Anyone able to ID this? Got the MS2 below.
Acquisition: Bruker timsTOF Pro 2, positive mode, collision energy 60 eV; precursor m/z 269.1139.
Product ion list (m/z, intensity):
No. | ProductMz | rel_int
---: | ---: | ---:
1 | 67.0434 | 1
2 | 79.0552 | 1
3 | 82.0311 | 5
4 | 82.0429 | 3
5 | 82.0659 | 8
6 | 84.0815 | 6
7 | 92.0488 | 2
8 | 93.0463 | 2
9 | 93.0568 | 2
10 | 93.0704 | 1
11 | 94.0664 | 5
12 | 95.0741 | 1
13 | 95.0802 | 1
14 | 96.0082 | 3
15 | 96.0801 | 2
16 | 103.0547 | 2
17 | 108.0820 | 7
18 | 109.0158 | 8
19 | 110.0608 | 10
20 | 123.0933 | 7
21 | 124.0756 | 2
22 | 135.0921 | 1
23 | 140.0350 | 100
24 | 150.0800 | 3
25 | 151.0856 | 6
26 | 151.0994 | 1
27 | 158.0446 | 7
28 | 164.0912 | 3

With [M+H]+ as the ion type, we get M = 269.1139 - 1.0073 = 268.1066.
For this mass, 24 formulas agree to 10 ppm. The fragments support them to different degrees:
C12H16N2O5 +2.6 ppm, 96%
C10H13FN6O2 -6.6 ppm, 94%
C11H17N4O2P -8.5 ppm, 91%
Result: C12H16N2O5 explains the most MS/MS signal at +2.6 ppm, RDBE 6.
Explained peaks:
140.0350 C6H6NO3+, loss of C6H11NO2
123.0933 C7H11N2+, loss of C5H6O5
110.0608 C6H8NO+, loss of C6H9NO4
109.0158 C5H3NO2+, loss of C7H14NO3
96.0082 C4H2NO2+, loss of C8H15NO3
94.0664 C6H8N+, loss of C6H9NO5
84.0815 C5H10N+, loss of C7H7NO5; tetrahydropyridinium (piperidine type)
82.0659 C5H8N+, loss of C7H9NO5
82.0311 C4H4NO+, loss of C8H13NO4
The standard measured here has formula C12H16N2O5 and structure COCc1cc(C(=O)N2CCCCC2C(=O)O)no1.
